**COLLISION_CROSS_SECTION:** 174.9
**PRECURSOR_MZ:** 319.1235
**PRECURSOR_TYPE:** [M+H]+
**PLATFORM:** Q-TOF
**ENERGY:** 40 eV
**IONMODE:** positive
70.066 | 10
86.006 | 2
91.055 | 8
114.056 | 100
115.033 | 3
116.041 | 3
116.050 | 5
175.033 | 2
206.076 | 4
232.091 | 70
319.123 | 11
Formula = C15H18N4O2S
Smiles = c1(Cc2nnc(N(C)CCN3CCOC3=O)s2)ccccc1
Name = 3-{2-[(5-benzyl-1,3,4-thiadiazol-2-yl)(methyl)amino]ethyl}-1,3-oxazolidin-2-one
